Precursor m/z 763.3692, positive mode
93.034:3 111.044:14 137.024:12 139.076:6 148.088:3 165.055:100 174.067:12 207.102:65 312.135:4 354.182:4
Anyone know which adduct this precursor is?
[2M+H]+
Composition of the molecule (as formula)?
C20H23N5O3
Annotate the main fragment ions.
207.102 C12H15O3+; 165.055 C9H9O3+; 139.076 C8H11O2+
Resolved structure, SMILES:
c1(-n2cnnn2)ccc(C)c(NC(=O)c2ccc(OCCC)c(OCC)c2)c1
MS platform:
Bruker timsTOF Pro 2
CE:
60 eV
CCS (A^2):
286.0
